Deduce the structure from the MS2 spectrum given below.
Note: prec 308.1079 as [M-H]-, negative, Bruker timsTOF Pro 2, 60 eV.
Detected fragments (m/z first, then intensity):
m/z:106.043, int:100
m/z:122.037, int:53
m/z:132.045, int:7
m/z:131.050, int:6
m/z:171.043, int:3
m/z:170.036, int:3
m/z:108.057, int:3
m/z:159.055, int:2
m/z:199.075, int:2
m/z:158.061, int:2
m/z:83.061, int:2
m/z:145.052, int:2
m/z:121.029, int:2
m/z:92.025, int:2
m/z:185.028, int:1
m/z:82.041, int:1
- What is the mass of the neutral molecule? 309.1147
- Give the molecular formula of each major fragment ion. 106.043 C5H4N3-
- Molecular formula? C14H19N3O3S
- What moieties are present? methoxy, aniline nitrogen, sulfonamide, benzene ring, pyrazole
- Suggested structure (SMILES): COc1ccc(S(=O)(=O)Nc2ccnn2C(C)C)cc1C
